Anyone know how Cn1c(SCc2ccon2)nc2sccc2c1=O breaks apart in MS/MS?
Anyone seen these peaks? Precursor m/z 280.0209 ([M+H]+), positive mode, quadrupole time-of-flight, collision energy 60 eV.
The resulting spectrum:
'93.045','100'
'124.993','93'
'96.998','82'
'165.012','44'
'110.006','43'
'95.990','35'
'69.987','28'
'68.980','19'
'123.986','17'
'82.029','14'
'82.995','11'
'138.002','9'
'80.013','9'
'149.988','8'
'167.958','8'
'66.034','7'
